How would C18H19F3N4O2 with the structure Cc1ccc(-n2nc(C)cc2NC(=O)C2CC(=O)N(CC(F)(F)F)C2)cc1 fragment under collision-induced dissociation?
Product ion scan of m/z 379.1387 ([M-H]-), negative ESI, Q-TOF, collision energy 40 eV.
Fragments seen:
strong (>30%): 268.109 [C15H14N3O2-] 224.119 [C14H14N3-] 160.021 [C6H4F2NO2-] 186.104 [C11H12N3-] 240.114 [C14H14N3O-]
medium (5-30%): 379.137 [C18H18F3N4O2-] 222.103 [C14H12N3-] 180.028 [C6H5F3NO2-] 140.015 112.020 [C5H3FNO-] 359.133 [C18H17F2N4O2-] 250.098 [C15H12N3O-]
Collision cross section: 202.1
